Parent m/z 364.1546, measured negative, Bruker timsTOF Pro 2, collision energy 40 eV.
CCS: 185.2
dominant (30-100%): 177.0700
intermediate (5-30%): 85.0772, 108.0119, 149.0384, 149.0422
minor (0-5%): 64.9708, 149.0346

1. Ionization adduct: [M+HCOO]-
2. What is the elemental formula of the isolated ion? C14H26N3O6S-
3. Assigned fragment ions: 177.0700 C6H13N2O2S-; 149.0384 C4H9N2O2S-; 108.0119 C2H6NO2S-; 85.0772 C4H9N2-
4. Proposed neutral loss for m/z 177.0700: C8H13NO4
5. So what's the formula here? C13H25N3O4S
6. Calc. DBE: 3
7. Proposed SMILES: CCS(=O)(=O)N1CCN(C(=O)NC2CCCOCC2)CC1
